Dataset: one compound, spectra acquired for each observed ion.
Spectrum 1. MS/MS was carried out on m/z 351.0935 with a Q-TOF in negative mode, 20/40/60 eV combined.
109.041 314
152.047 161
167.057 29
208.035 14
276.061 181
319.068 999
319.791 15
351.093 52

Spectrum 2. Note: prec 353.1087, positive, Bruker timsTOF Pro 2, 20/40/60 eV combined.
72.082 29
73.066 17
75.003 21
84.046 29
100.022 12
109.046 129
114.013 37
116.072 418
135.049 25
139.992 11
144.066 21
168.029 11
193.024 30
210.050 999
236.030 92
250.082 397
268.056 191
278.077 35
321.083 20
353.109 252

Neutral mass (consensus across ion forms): 352.1008 from 351.0935 as [M-H]-, 352.1014 from 353.1087 as [M+H]+
- Empirical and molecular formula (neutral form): C15H17FN4O3S
- What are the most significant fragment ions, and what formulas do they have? from the [M+H]+ precursor, 250.082 C12H13FN3S+; 236.030 C10H7FN3OS+; 210.050 C9H9FN3S+; 116.072 C5H10NO2+; 109.046 C7H6F+
- Propose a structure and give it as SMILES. COC(=O)NC(C)(C)C(=O)Nc1nnc(Cc2cccc(F)c2)s1
